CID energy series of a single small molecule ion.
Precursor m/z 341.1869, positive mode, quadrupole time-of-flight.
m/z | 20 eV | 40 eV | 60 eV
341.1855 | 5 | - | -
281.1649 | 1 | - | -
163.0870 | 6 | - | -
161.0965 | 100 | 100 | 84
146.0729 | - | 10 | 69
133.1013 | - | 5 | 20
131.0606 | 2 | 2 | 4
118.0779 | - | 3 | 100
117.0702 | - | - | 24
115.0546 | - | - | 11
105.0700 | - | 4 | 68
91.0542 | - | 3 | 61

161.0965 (C11H13O+) dominates at low energy and 118.0779 (C9H10+) at high energy.
1. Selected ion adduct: [M+H]+
2. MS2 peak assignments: 161.0965 C11H13O+; 146.0729 C10H10O+; 133.1013 C10H13+; 118.0779 C9H10+; 117.0702 C9H9+; 115.0546 C9H7+
3. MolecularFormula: C20H24N2O3
4. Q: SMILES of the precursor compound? COCC(=O)Nc1ccccc1NC(=O)c1ccc(C(C)(C)C)cc1
